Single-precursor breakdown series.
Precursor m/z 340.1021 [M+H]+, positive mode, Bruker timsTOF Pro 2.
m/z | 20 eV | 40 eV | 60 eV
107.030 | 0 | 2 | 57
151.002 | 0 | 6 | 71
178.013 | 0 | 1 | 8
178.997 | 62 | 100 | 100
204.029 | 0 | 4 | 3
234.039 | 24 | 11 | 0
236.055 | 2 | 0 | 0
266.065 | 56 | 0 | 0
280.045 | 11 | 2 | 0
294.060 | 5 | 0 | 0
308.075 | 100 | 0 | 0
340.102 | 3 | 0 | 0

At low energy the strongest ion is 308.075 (C15H15FNO3S+), but at high energy 178.997 (C9H4FOS+) outgrows it.
Peak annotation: 308.075 C15H15FNO3S+; 280.045 C13H11FNO3S+; 266.065 C13H13FNO2S+; 234.039 C12H9FNOS+; 178.997 C9H4FOS+; 151.002 C8H4FS+
Empirical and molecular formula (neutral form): C16H18FNO4S
Proposed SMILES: CCOC(=O)C(CCOC)NC(=O)c1cc2cc(F)ccc2s1
